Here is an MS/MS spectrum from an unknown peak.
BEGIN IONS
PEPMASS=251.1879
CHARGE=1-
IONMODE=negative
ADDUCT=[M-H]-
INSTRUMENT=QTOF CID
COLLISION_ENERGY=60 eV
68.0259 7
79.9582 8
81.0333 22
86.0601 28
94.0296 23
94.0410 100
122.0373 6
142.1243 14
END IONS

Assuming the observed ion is [M-H]-, M is 251.1879 + 1.0073 = 252.1952 Da.
Candidate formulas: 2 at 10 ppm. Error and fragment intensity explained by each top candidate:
C13H24N4O +0.7 ppm, 96%
C10H25FN4O2 -3.9 ppm, 23%
C13H24N4O accounts for the largest share of fragment intensity and is selected (+0.7 ppm, RDBE 4).
MS2 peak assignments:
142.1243 C8H16NO-, loss of C5H7N3
122.0373 C5H4N3O-, loss of C8H19N
94.0410 C4H4N3-, loss of C9H19NO
86.0601 C4H8NO-, loss of C9H15N3
81.0333 C5H5O-, loss of C8H18N4
68.0259 C2H2N3-, loss of C11H21NO
We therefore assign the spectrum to CCC(CC)CN(CC)C(=O)CCc1c[nH]nn1, a compound of formula C13H24N4O.
